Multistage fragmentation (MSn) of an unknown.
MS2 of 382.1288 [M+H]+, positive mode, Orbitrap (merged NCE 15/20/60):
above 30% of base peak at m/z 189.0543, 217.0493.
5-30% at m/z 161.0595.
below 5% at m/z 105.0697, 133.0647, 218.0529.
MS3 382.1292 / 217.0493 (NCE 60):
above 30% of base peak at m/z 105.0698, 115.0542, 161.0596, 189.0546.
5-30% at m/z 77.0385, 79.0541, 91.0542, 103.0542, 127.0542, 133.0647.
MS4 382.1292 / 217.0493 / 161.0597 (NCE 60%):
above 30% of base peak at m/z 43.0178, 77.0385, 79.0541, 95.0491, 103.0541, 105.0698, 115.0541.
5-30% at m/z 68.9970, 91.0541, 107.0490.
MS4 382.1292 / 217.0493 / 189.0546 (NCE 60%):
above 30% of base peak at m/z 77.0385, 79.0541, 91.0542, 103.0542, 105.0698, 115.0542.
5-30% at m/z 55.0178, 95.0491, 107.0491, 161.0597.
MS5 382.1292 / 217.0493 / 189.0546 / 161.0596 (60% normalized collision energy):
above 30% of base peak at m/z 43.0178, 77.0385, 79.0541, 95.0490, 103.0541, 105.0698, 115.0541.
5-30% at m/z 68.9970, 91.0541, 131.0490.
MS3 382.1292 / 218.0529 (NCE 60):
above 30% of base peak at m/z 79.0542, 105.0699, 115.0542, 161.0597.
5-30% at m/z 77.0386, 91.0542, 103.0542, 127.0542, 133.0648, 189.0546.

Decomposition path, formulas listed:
C21H20NO6+, minus C9H11NO2 gives C12H9O4+, minus C2O2 gives C10H9O2+
C21H20NO6+, minus C9H11NO2 gives C12H9O4+, minus CO gives C11H9O3+, minus CO gives C10H9O2+
Q: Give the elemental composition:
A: C21H19NO6
Q: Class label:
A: Organic acids and derivatives > Carboxylic acids and derivatives
Q: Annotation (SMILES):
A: Cc1c(CC(=O)NC(Cc2ccccc2)C(=O)O)c(=O)oc2cc(O)ccc12
Q: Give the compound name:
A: EiM07-28439
